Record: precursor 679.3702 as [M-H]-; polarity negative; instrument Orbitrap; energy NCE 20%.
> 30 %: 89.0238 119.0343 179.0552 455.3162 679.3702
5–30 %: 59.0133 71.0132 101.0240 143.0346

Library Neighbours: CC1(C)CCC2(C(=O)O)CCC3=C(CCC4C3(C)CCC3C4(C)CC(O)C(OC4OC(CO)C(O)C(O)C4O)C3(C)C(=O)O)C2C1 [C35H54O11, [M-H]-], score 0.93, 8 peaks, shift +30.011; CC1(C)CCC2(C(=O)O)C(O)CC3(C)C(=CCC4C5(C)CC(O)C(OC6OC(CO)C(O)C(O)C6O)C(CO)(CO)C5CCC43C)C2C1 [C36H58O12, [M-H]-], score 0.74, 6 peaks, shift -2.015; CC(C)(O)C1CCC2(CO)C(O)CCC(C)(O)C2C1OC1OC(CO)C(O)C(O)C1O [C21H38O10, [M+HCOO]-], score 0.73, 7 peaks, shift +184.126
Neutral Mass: 680.3772
Formula: C36H56O12
Np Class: Terpenoids / Triterpenoids / Oleanane triterpenoids
Smiles: C12=CCC3C4(C)CC(O)C(OC5OC(CO)C(O)C(O)C5O)C(C)(C(=O)O)C4CCC3(C)C1(CO)CCC1(C(=O)O)CCC(C)(C)CC21
Name: Tenuifolin
Reported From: Polygala tenuifolia, Polygala japonica, among others
